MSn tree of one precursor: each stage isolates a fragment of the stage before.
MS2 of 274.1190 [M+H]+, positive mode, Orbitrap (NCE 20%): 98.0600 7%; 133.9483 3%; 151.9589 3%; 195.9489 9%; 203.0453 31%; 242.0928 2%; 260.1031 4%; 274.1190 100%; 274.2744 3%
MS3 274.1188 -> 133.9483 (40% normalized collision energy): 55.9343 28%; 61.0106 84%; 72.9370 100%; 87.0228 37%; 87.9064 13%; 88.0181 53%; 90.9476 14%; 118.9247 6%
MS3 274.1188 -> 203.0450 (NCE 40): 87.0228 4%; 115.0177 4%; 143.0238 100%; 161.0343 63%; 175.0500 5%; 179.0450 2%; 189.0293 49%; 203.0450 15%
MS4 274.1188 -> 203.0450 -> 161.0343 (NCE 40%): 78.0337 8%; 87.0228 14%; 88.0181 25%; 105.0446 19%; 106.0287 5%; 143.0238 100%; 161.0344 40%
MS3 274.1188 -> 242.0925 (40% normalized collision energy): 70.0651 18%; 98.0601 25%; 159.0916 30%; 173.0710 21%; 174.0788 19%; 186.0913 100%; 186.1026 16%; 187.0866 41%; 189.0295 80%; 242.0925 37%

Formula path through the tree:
C14H16N3O3+ -(C4H9N)-> C10H7N2O3+ -(C2H2O)-> C8H5N2O2+
C14H16N3O3+ -(CH4O)-> C13H12N3O2+
Formula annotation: C14H15N3O3
Give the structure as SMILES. COC(=O)c1n[nH]c2ccc(C(=O)N3CCCC3)cc12
